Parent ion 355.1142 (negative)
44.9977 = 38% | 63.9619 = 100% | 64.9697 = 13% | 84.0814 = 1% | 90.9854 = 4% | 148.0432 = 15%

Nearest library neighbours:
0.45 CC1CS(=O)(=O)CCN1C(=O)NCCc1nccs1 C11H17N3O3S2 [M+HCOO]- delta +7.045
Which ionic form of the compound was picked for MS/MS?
[M+HCOO]-
Calculate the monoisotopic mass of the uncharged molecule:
310.1163
Formula:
C12H20F2N2O3S
Fragment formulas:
148.0432 C5H10NO2S-; 90.9854 C2H3O2S-; 64.9697 HO2S-; 63.9619 O2S-
Enter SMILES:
O=C(NC1CCC(F)(F)CC1)N1CCCS(=O)(=O)CC1
Instrument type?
Orbitrap ID-X
Energy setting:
60% (normalized)
